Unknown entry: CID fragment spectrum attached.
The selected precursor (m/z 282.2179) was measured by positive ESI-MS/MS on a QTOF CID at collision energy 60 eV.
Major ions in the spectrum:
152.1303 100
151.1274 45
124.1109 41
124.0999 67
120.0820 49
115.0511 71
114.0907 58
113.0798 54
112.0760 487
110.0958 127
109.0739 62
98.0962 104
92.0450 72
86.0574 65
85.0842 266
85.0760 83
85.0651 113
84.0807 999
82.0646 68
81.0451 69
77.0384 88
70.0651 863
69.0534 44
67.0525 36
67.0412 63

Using [M+H]+, the arithmetic 282.2179 - 1.0073 gives 281.2106 Da for M.
Mass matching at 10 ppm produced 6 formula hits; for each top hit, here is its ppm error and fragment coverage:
C15H27N3O2 +1.1 ppm, 85%
C8H27N9S -1.4 ppm, 55%
C8H24FN9O +6.5 ppm, 60%
C13H26F3N3 +9.7 ppm, 53%
On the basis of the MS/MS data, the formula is C15H27N3O2 (+1.1 ppm; 4 rings and double bonds).
Here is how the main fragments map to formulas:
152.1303 C9H16N2+, loss of C6H12NO2
112.0760 C6H10NO+, loss of C9H18N2O
110.0958 C7H12N+, loss of C8H16N2O2
98.0962 C6H12N+, loss of C9H16N2O2
85.0651 C5H9O+, loss of C10H19N3O
84.0807 C5H10N+, loss of C10H18N2O2
70.0651 C4H8N+, loss of C11H20N2O2; pyrrolinium (proline/pyrrolidine immonium)
Pretty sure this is O=C(CNCC1CCCO1)N(CC1CCCN1)C1CC1 - formula checks out as C15H27N3O2.
